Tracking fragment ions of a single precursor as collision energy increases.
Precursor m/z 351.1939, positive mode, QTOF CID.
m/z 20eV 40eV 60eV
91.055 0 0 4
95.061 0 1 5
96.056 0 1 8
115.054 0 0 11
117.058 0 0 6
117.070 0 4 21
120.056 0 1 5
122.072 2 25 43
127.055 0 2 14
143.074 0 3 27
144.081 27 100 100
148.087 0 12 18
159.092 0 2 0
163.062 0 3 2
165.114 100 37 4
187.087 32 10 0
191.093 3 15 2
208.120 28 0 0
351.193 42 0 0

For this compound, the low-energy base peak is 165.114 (C8H13N4+) and the high-energy base peak is 144.081 (C10H10N+).
Adduct: [M+H]+
Formula: C19H22N6O
Smiles: N1(c2cccnn2)CCN(C(=O)NCCc2cc3ccccc3[nH]2)CC1
Name: N-[2-(1H-indol-2-yl)ethyl]-4-(pyridazin-3-yl)piperazine-1-carboxamide
